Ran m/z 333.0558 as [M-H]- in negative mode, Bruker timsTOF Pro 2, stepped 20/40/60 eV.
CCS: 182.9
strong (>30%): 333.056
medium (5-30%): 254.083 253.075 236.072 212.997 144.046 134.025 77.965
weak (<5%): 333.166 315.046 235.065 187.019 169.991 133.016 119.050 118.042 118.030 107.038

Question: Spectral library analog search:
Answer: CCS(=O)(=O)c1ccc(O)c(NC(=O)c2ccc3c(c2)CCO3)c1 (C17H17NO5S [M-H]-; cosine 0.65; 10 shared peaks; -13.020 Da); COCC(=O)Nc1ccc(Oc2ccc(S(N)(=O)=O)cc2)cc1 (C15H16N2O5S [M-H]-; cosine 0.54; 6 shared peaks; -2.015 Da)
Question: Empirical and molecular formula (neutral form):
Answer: C15H14N2O5S
Question: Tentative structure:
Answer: C(=O)(Nc1cc(S(N)(=O)=O)ccc1O)c1ccc2c(c1)CCO2
Question: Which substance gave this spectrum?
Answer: N-(2-hydroxy-5-sulfamoylphenyl)-2,3-dihydro-1-benzofuran-5-carboxamide
